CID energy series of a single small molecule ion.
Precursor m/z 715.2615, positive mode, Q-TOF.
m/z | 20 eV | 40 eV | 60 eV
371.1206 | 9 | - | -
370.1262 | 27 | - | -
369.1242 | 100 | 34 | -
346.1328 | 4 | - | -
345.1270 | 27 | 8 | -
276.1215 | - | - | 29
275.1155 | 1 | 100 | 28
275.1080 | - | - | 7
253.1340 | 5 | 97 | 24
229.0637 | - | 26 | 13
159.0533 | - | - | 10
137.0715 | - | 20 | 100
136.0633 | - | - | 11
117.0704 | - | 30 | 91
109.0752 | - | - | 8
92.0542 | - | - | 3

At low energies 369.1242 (C18H22N2NaO3S+) dominates the spectrum; 137.0715 (C7H9N2O+) does so at high energies.
Question: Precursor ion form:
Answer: [2M+Na]+
Question: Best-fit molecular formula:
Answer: C18H22N2O3S
Question: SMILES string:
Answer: c12ccccc1C(Nc1ccc(NS(=O)(=O)CC)c(OC)c1)CC2
